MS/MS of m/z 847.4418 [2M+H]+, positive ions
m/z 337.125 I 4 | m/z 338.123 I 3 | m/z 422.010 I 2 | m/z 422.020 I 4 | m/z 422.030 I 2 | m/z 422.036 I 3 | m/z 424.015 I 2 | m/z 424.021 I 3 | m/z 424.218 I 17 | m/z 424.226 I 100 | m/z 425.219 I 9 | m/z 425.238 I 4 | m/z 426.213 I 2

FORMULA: C21H33N3O4S
PRECURSOR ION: C42H67N6O8S2+
FRAGMENTS: 424.226 C21H34N3O4S+
INSTRUMENT: Bruker timsTOF Pro 2
COLLISION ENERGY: 40 eV
CCS: 284.4
